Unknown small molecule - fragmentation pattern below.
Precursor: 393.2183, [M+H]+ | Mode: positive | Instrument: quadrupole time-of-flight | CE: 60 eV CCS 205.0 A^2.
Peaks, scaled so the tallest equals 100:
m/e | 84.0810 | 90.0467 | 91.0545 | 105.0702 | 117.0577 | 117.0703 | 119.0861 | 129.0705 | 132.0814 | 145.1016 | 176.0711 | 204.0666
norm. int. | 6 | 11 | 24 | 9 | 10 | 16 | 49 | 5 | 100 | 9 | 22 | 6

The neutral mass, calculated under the [M+H]+ assumption, is 393.2183 - 1.0073 = 392.2110 Da.
Tolerance 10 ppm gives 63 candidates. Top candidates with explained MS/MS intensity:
C21H29FN2O4 -0.3 ppm, 100%
C17H28N8OS +0.9 ppm, 92%
C15H30FN6O3P +2.3 ppm, 92%
C24H28N2O3 +2.6 ppm, 100%
C18H29N6O2P +5.3 ppm, 98%
Fragment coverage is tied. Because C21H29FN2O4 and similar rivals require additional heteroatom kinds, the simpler C24H28N2O3 is chosen (+2.6 ppm; RDBE 12).
Taking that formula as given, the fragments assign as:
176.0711 C10H10NO2+, loss of C14H19NO
132.0814 C9H10N+, loss of C15H19NO3
119.0861 C9H11+, loss of C15H18N2O3
117.0703 C9H9+, loss of C15H20N2O3
117.0577 C8H7N+, loss of C16H22NO3
91.0545 C7H7+, loss of C17H22N2O3; benzyl/tropylium
90.0467 C7H6+, loss of C17H23N2O3
Rough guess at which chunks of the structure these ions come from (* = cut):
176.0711 *Cc1ccc(N2CCOC2=O)cc1
119.0861 *C(*)c1ccc(CC)cc1
117.0703 *C(*)c1ccc(CC)cc1
What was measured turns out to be CCc1ccc(C2CCCN(C(=O)Cc3ccc(N4CCOC4=O)cc3)C2)cc1, i.e. C24H28N2O3.
